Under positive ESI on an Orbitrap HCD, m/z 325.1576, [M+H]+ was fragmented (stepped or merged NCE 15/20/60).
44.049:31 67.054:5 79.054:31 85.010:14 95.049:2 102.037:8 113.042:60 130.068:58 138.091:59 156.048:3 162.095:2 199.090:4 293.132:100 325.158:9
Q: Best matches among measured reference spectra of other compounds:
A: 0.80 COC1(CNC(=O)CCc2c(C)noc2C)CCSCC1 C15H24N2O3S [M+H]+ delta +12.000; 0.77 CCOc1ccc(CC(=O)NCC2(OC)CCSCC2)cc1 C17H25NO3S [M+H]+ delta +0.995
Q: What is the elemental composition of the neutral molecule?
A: C16H24N2O3S
Q: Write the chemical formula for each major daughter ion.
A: 293.132 C15H21N2O2S+; 138.091 C8H12NO+; 130.068 C6H12NS+; 113.042 C6H9S+; 44.049 C2H6N+
Q: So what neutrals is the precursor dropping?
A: CH4O (methanol) to 293.132
Q: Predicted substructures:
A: methoxy, urea, thioether, benzene ring
Q: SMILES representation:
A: COC1(CNC(=O)NCCOc2ccccc2)CCSCC1
